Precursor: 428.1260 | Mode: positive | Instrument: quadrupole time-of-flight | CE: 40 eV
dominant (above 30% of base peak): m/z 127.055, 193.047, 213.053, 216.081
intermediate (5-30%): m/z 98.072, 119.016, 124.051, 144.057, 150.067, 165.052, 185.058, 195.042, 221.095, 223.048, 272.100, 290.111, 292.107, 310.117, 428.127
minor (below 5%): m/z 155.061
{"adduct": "[M+H]+", "formula": "C19H20F3N3O3S", "smiles": "Cc1cc(NC(=O)C2CC2c2ccc(C(F)(F)F)cc2)n(C2CCS(=O)(=O)C2)n1"}
